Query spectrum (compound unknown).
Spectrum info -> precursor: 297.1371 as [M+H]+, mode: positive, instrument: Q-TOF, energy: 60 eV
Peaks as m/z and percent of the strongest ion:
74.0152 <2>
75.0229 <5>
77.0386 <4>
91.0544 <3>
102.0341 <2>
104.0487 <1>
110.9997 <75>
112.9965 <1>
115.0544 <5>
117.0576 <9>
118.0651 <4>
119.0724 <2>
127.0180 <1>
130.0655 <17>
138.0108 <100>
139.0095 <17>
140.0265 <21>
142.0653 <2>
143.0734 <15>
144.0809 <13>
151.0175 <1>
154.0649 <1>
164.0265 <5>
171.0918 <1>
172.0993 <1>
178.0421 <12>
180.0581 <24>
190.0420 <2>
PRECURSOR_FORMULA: C15H22ClN2O2+
Which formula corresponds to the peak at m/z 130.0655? C9H8N+
Proposed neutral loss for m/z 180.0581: C5H11NO2
Which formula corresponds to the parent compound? C15H21ClN2O2
IHD? 6
What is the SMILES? CC(C)(CO)NC(=O)C1CCN(c2ccccc2Cl)C1
